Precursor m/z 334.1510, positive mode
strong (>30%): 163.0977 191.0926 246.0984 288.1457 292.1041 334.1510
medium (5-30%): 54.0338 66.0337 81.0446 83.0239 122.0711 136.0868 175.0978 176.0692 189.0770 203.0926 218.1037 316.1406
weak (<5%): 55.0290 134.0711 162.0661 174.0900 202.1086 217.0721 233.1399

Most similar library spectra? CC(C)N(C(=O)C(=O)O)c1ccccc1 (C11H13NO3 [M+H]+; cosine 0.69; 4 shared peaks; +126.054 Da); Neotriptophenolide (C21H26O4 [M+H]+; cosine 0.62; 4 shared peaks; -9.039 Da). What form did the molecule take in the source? [M+H]+. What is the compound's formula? C15H19N5O4. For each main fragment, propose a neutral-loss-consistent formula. 316.1406 C15H18N5O3+, 292.1041 C12H14N5O4+, 288.1457 C14H18N5O2+, 246.0984 C11H12N5O2+, 218.1037 C10H12N5O+. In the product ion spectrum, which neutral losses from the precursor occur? H2O (water) to 316.1406, C3H6 (propene) to 292.1041, CH2O2 (formic acid (or H2O + CO)) to 288.1457. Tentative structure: Cc1c(C)n2c3c(=O)n(CC(=O)O)c(=O)n(C)c3nc2n1C(C)C. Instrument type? Orbitrap ID-X, MSn scans merged into one pseudo-MS2. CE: stepped or merged NCE 20/40/45/60.
